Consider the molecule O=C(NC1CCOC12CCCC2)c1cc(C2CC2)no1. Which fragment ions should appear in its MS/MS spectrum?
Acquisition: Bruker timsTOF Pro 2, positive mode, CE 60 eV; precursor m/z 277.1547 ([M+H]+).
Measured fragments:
65.0385|5.6 "C5H5+"
67.0539|7.4 "C5H7+"
77.0382|47.9 "C6H5+"
79.0541|100.0 "C6H7+"
81.0692|27.3 "C6H9+"
91.0543|39.2 "C7H7+"
95.0851|6.4 "C7H11+"
105.0701|8.7 "C8H9+"
CCS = 167.7
